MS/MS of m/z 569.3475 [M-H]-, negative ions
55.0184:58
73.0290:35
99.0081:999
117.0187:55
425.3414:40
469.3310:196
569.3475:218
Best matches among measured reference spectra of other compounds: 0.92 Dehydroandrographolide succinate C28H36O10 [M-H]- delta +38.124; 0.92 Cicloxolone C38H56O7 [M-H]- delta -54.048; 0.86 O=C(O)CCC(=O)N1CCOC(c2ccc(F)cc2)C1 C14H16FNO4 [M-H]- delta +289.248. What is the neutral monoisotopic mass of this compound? 570.3557. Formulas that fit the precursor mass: C34H50O7 (-1.5 ppm), C29H56ClFO5S (+4.7 ppm), C29H60Cl2N2S2 (-4.8 ppm); 93 CHNOPSFCl formulas within 5 ppm. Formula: C34H50O7. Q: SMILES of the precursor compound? CC1(C(=O)O)CCC2(C)CCC3(C)C(=CC(=O)C4C5(C)CCC(OC(=O)CCC(=O)O)C(C)(C)C5CCC43C)C2C1. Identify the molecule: carbenoxolone. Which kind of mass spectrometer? Orbitrap ID-X. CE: NCE 20/45/60 merged.
